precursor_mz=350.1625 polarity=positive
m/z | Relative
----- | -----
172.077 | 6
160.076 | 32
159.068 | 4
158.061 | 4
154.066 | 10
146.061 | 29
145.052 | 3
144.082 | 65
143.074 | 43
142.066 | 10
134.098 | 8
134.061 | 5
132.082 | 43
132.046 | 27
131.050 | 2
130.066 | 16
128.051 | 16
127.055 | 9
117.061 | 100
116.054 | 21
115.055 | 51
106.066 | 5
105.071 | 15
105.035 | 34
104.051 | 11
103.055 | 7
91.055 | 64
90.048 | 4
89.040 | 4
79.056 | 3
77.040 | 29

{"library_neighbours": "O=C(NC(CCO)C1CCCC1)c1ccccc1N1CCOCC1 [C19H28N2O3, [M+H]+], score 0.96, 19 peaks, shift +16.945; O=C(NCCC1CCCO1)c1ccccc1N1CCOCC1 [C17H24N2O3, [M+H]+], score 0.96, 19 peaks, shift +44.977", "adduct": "[M+H]+", "candidate_formulas": "C19H19N5O2 (+3.9 ppm), C10H22F3N5O5 (-6.0 ppm), C14H17F2N9 (-6.5 ppm), C8H25ClFN9OS (-6.6 ppm); 51 CHNOPSFCl formulas within 10 ppm", "formula": "C19H19N5O2", "fragments": "160.076 C10H10NO+, 146.061 C9H8NO+, 144.082 C10H10N+, 143.074 C10H9N+, 132.082 C9H10N+, 115.055 C9H7+, 105.035 C7H5O+, 77.040 C6H5+", "rdbe": "13", "smiles": "O=C(Nc1ccc(-c2nnc[nH]2)cc1)c1ccccc1N1CCOCC1", "instrument": "Bruker timsTOF Pro 2", "collision_energy": "60 eV", "ccs": "190.3"}
